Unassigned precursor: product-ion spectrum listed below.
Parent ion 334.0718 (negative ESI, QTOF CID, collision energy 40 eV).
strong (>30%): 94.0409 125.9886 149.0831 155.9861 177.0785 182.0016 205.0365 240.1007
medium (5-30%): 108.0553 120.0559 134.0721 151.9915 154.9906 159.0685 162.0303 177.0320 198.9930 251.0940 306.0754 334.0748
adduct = [M-H]-
neutral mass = 335.0785
precursor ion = C14H13ClN5O3-
fragments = 306.0754 C13H13ClN5O2-; 240.1007 C13H12N4O-; 182.0016 C8H5ClNO2-; 177.0785 C8H9N4O-; 155.9861 C6H3ClNO2-; 151.9915 C7H3ClNO-; 149.0831 C7H9N4-; 94.0409 C4H4N3-
neutral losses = CO (carbon monoxide) to 306.0754
formula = C14H14ClN5O3
rdbe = 10
groups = amide, nitro, benzene ring, piperidine, aryl chloride
smiles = O=C(c1ccc([N+](=O)[O-])c(Cl)c1)N1CCCC(c2nnc[nH]2)C1
name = 1-(3-chloro-4-nitrobenzoyl)-3-(4H-1,2,4-triazol-3-yl)piperidine
